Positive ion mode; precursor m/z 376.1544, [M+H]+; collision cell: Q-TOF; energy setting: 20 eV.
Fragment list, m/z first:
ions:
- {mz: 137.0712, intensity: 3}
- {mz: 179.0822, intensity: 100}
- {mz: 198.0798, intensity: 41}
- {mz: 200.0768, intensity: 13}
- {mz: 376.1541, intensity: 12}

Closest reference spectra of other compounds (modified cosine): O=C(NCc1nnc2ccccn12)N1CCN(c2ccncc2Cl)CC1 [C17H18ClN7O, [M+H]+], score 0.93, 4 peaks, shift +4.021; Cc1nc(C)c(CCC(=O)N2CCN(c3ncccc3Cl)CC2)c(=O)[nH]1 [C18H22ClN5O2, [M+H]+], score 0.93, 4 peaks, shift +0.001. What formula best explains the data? C18H22ClN5O2. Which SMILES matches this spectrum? Cc1nc(C)c(CCC(=O)N2CCN(c3ccc(Cl)cn3)CC2)c(=O)[nH]1. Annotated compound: 5-{3-[4-(5-chloropyridin-2-yl)piperazin-1-yl]-3-oxopropyl}-2,6-dimethyl-3,4-dihydropyrimidin-4-one.
